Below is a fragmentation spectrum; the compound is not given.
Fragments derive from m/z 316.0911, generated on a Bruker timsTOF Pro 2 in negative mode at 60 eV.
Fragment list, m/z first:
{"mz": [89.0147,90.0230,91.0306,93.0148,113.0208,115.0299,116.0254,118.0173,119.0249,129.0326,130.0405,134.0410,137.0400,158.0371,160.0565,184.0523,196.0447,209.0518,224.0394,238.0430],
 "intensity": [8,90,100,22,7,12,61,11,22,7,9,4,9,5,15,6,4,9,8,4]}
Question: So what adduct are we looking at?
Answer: [M-H]-
Question: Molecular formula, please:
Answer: C16H13F2N3O2
Question: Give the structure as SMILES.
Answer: N#Cc1cc(C(=O)N2CC(O)CC2c2cc(F)ccc2F)c[nH]1
